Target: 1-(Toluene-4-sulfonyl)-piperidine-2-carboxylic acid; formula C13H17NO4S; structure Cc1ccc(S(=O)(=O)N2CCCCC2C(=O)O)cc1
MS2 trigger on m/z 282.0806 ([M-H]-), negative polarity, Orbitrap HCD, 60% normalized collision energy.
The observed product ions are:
[63.962:1000] "O2S-"
[64.970:21] "HO2S-"
[91.055:299] "C7H7-"
[107.050:73]
[155.017:413] "C7H7O2S-"
